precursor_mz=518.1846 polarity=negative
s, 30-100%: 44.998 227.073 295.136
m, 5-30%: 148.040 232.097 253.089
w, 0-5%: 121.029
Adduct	[M+HCOO]-
Formula	C26H24FN5O3
Fragments	232.097 C13H14NO3-; 148.040 C8H6NO2-; 44.998 CHO2-
Rdbe	17
Smiles	n1c(-c2ccc(F)cc2)cc2c(N3CCCC(C(=O)NCc4ccc5c(c4)OCO5)C3)nccn12
Name	N-[(2H-1,3-BENZODIOXOL-5-YL)METHYL]-1-[2-(4-FLUOROPHENYL)PYRAZOLO[1,5-A]PYRAZIN-4-YL]PIPERIDINE-3-CARBOXAMIDE
Instrument	Orbitrap ID-X
Collision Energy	NCE 60%
